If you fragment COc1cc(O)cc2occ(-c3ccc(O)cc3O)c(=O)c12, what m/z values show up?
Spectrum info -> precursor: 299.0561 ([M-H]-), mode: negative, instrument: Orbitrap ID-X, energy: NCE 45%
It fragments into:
**+++, >30%** 175.040 / 199.039 / 212.047 / 239.034 / 240.042 / 283.023
**++, 5-30%** 177.019 / 198.032 / 223.039 / 255.065 / 256.036 / 284.031
